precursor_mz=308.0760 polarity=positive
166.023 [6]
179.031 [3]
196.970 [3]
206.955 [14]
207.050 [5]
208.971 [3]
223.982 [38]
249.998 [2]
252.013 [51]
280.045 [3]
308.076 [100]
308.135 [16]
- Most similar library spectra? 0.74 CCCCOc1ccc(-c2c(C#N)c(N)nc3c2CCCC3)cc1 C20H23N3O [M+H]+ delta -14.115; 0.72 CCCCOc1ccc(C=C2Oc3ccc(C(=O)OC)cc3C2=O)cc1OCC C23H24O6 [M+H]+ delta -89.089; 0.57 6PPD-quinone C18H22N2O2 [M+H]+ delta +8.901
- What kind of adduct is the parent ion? [M+H]+
- Top-ranked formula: C14H18BrN3
- Give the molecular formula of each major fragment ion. 252.013 C10H11BrN3+; 223.982 C8H7BrN3+; 206.955 C8H4BrN2+
- Groups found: benzene ring, pyrimidine, aryl bromide
- Top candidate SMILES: CCCCN(CC)c1ncnc2ccc(Br)cc12
- Instrument: Orbitrap ID-X
- Energy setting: merged NCE 20/45/60
